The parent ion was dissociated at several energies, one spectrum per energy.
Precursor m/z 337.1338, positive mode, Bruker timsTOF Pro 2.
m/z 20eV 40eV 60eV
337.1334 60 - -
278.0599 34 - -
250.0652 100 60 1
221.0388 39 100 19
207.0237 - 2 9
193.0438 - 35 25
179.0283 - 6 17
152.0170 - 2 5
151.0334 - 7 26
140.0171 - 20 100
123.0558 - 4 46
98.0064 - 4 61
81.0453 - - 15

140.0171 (C6H6NOS+) becomes the base peak at high energy, while 250.0652 (C11H12N3O2S+) holds that role at low energy.
Question: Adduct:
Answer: [M+H]+
Question: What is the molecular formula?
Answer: C15H20N4O3S
Question: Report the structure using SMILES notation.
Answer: CCN(C)C(=O)CNC(=O)c1sc(-c2c(C)noc2C)nc1C
